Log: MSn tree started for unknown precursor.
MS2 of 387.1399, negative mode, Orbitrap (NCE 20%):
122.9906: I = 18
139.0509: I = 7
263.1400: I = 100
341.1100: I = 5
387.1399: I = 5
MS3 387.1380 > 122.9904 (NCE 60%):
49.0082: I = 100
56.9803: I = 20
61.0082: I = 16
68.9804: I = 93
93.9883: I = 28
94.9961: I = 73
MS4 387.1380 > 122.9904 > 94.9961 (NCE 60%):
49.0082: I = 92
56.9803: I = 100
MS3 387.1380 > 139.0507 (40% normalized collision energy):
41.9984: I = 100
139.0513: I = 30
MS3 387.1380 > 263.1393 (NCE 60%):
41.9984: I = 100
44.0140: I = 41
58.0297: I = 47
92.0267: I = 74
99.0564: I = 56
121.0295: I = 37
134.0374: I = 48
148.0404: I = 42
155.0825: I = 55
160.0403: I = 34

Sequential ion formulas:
C20H23N2O4S- -(C14H20N2O3)-> C6H3OS- -(CO)-> C5H3S-
C20H23N2O4S- -(C14H16O2S)-> C6H7N2O2-
C20H23N2O4S- -(C6H4OS)-> C14H19N2O3-
Which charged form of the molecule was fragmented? [M-H]-
Formula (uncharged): C20H24N2O4S
Top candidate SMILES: COc1ccc(C(O)CNC(=O)C2CCCN2C(=O)Cc2cccs2)cc1
